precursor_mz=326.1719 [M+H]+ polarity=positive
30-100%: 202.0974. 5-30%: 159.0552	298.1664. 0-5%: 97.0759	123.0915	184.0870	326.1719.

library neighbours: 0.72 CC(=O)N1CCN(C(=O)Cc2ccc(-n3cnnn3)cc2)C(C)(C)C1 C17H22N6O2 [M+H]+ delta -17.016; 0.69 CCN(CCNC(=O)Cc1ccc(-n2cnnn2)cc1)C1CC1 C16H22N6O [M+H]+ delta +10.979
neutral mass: 325.1651
candidate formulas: C15H29ClFNOS (+1.2 ppm), C16H19N7O (-1.5 ppm), C14H29FNO2PS (+1.7 ppm), C14H28ClNO5 (-3.0 ppm); 15 CHNOPSFCl formulas within 5 ppm
formula: C16H19N7O
fragments: 123.0915 C7H11N2+
smiles: Cc1cc(C)n(CCNC(=O)c2ccc(C)c(-n3cnnn3)c2)n1
name: EiM08-40251
instrument: Orbitrap ID-X
collision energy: 15% (normalized)
